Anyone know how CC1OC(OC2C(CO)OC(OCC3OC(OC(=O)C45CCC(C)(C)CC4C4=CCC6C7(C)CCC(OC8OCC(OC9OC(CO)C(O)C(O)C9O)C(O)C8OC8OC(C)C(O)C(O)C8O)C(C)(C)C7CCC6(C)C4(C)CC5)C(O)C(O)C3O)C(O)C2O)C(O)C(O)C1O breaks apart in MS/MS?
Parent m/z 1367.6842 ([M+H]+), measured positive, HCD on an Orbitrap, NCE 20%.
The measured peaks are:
large (30-100%): 129.054 [C6H9O3+], 293.123 [C12H21O8+], 279.107 [C11H19O8+], 309.117 [C12H21O9+], 85.028 [C4H5O2+], 147.065 [C6H11O4+], 273.097 [C12H17O7+], 111.044 [C6H7O2+].
